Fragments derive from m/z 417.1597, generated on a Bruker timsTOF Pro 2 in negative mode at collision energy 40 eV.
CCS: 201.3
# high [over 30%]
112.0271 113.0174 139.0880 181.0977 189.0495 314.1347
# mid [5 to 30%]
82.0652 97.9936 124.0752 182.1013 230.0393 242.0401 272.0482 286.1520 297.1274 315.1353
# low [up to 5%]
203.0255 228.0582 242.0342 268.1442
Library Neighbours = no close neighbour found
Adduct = [M+HCOO]-
Candidate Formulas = C19H24N4O2S (-1.3 ppm), C17H29N2O3PS (-5.8 ppm), C24H21FN2O (-6.2 ppm); 80 CHNOPSFCl formulas within 10 ppm
Formula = C19H24N4O2S
Groups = amide; thioether; benzene ring; imidazole
Smiles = C=C(CC)CN(CC(=O)NC)C(=O)c1cccc(-n2ccnc2SC)c1
